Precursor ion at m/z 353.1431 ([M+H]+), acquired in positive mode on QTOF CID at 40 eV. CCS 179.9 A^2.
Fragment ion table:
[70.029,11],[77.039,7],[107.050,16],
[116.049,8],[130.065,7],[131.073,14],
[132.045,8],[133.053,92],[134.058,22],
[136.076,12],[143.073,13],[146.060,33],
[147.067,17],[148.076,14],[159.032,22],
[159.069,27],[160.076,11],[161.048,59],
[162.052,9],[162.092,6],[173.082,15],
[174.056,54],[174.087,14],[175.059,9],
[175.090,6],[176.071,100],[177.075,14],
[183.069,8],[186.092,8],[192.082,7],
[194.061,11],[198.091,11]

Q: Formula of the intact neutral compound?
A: C16H18F2N4O3
Q: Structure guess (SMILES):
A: COc1cccc(-n2cc(C(=O)N3CCOCC3CC(F)F)nn2)c1
Q: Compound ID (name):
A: 3-(2,2-difluoroethyl)-4-[1-(3-methoxyphenyl)-1H-1,2,3-triazole-4-carbonyl]morpholine
